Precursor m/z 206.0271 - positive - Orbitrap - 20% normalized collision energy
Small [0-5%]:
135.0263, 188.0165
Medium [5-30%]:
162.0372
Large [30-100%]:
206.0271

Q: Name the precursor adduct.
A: [M+H]+
Q: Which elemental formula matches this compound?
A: C10H7NO2S
Q: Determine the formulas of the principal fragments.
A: 188.0165 C10H6NOS+, 162.0372 C9H8NS+
Q: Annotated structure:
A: O=C(O)c1cccc(-c2cscn2)c1
Q: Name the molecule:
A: 3-(1,3-thiazol-4-yl)benzoic acid
